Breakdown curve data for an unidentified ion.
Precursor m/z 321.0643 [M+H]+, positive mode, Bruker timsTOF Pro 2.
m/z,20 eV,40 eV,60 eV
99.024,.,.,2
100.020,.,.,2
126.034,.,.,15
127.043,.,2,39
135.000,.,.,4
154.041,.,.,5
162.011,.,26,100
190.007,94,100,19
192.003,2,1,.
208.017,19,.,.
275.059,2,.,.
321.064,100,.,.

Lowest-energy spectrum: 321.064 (C15H14ClN2O4+) on top. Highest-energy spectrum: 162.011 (C9H5ClN+) on top.
List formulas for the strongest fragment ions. 190.007 C10H5ClNO+; 162.011 C9H5ClN+; 127.043 C9H5N+; 126.034 C9H4N+. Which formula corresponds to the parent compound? C15H13ClN2O4. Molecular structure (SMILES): O=C(O)C1CN(C(=O)c2cc(Cl)cc3cccnc23)CCO1.
